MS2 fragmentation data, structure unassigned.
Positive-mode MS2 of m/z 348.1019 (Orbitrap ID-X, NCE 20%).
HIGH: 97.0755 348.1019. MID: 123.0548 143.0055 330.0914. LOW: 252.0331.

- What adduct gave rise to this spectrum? [M+H]+
- Molecule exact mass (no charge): 347.0949
- Can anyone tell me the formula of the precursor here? C16H16ClFN5O+
- What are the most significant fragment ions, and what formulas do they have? 330.0914 C16H14ClFN5+; 143.0055 C7H5ClF+; 123.0548 C6H7N2O+; 97.0755 C5H9N2+
- Note: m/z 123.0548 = C6H7N2O+
- Parent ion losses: H2O (water) to 330.0914
- State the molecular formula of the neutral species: C16H15ClFN5O
- how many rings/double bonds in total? 11
- What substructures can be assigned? amide, benzene ring, pyrazole, aryl fluoride, aryl chloride
- Translate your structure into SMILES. Cc1nn(C)cc1C(=O)Nc1ccn(Cc2c(F)cccc2Cl)n1
